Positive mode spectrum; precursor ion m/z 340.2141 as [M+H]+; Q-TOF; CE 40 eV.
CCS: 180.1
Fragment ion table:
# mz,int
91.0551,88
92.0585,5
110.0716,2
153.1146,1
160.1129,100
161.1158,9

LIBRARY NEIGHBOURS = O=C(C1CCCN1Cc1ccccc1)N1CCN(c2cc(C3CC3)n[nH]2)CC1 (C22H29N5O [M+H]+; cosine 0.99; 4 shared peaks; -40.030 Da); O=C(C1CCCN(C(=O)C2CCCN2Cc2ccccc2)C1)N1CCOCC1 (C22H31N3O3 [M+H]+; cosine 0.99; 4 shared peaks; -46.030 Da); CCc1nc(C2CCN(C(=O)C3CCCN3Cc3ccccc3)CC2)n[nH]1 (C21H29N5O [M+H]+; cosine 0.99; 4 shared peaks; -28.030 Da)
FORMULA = C19H25N5O
SMILES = CN(Cc1nnc2n1CCC2)C(=O)C1CCCN1Cc1ccccc1
